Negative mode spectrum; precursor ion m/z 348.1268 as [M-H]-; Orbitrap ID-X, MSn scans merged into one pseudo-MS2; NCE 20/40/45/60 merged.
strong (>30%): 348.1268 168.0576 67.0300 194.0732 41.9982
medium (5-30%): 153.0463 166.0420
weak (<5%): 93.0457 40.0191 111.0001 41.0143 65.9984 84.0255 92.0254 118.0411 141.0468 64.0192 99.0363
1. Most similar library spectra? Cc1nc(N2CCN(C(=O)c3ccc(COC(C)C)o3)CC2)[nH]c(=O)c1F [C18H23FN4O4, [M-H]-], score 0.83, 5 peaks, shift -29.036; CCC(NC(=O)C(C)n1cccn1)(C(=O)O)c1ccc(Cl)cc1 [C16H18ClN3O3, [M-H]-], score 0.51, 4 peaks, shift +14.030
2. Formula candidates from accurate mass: C13H24ClN5O2S (+0.4 ppm), C19H16FN5O (+0.5 ppm), C13H23F4NO3S (+1.7 ppm), C16H17F2N5O2 (-2.7 ppm), C8H25Cl2N9S (+2.9 ppm); 34 CHNOPSFCl formulas within 5 ppm
3. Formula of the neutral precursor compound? C16H17F2N5O2
4. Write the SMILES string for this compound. Cc1cc(C(=O)N2CCN(c3nc(C)c(F)c(=O)[nH]3)CC2)ncc1F
5. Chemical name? 5-fluoro-2-[4-(5-fluoro-4-methylpyridine-2-carbonyl)piperazin-1-yl]-6-methyl-3,4-dihydropyrimidin-4-one
